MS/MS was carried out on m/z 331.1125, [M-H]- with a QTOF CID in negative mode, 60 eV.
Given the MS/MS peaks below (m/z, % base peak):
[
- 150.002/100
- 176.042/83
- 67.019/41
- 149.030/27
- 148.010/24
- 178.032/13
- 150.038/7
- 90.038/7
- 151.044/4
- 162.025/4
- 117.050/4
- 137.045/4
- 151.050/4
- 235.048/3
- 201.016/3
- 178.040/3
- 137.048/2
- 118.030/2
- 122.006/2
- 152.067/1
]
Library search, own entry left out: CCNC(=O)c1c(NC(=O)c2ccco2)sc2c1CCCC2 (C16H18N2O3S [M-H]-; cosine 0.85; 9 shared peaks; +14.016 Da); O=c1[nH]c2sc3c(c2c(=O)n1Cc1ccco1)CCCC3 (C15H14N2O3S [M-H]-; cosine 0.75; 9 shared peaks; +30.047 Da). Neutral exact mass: 332.1195. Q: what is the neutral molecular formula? C17H20N2O3S. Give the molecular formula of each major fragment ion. 178.032 C9H8NOS-, 176.042 C9H8N2S-, 150.038 C8H8NS-, 137.045 C8H9S-, 67.019 C4H3O-. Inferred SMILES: CCCNC(=O)c1c(NC(=O)c2ccco2)sc2c1CCCC2.
